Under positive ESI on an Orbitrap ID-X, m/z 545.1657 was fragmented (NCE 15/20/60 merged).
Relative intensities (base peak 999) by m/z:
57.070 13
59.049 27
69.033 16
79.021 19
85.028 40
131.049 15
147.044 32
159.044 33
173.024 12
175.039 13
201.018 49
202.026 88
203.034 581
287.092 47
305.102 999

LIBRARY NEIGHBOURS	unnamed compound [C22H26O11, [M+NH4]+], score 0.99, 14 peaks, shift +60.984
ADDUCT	[M+H-2H2O]+
CANDIDATE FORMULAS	C27H32O14 (+0.6 ppm), C24H33FO15 (-1.4 ppm), C20H35ClF2N4O9S (+2.4 ppm), C21H34ClN6O9P (-3.1 ppm), C27H34ClF5N2S2 (+4.0 ppm); 375 CHNOPSFCl formulas within 5 ppm
FORMULA	C27H32O14
CLASS	Flavonoid glycosides
NP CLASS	Shikimates and Phenylpropanoids; Flavonoids; Flavanones
SMILES	CC1OC(OCC2OC(Oc3cc(O)c4c(c3)OC(c3ccc(O)cc3)CC4=O)C(O)C(O)C2O)C(O)C(O)C1O
NAME	Naringenin-7-O-rutinoside
